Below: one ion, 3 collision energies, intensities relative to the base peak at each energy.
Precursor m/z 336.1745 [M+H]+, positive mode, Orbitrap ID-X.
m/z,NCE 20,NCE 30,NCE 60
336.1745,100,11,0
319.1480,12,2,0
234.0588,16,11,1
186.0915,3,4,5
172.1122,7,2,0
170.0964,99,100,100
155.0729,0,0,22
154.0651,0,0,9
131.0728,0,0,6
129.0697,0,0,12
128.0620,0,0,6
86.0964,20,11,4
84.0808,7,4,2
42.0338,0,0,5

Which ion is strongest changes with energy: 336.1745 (C17H26N3O2S+) at the low end, 170.0964 (C12H12N+) at the high end.
Formula	C17H25N3O2S
Name	Dansylcadaverine
Smiles	CN(C)c1cccc2c(S(=O)(=O)NCCCCCN)cccc12
